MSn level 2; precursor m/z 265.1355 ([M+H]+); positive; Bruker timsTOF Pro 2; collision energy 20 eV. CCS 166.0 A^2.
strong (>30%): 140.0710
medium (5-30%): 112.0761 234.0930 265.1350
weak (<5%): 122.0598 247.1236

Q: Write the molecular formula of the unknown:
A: C14H17FN2O2
Q: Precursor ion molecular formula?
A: C14H18FN2O2+
Q: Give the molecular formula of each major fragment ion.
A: 234.0930 C13H13FNO2+; 140.0710 C7H10NO2+; 112.0761 C6H10NO+
Q: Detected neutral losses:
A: CH5N (methylamine) to 234.0930
Q: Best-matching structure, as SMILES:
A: Cc1cc(NC(=O)C2CCN(C)C(=O)C2)ccc1F
